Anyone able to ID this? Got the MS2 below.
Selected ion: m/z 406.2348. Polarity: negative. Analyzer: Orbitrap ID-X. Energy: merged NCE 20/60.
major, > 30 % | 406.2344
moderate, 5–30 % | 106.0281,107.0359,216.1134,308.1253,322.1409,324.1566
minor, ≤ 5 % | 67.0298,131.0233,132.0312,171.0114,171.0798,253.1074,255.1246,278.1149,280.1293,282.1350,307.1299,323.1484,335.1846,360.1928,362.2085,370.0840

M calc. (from [M-H]-): 406.2348 + 1.0073 = 407.2421 Da
26 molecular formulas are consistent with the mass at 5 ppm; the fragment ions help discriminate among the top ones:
C14H33N9O3S -1.5 ppm, 74%
C18H34FN3O6 -2.7 ppm, 55%
C14H30F5N7O -2.8 ppm, 52%
C22H29N7O -3.1 ppm, 93%
Given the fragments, C22H29N7O is the most plausible formula (-3.1 ppm; RDBE 12).
Explaining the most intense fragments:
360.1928 C20H22N7-, loss of C2H6O
324.1566 C16H18N7O-, loss of C6H10
322.1409 C16H16N7O-, loss of C6H12
308.1253 C15H14N7O-, loss of C7H14
Parts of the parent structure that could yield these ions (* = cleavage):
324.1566 *Nc1nc(Nc2ccc(N3CCOCC3)cc2C)nc2nc[nH]c12
322.1409 *Nc1nc(Nc2ccc(N3CCOCC3)cc2C)nc2nc[nH]c12
308.1253 *Nc1nc(Nc2ccc(N3CCOCC3)cc2*)nc2nc[nH]c12
Structure: Cc1cc(N2CCOCC2)ccc1Nc1nc(NC2CCCCC2)c2[nH]cnc2n1 (C22H29N7O).
Identify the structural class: Organoheterocyclic compounds > Oxazinanes > Morpholines
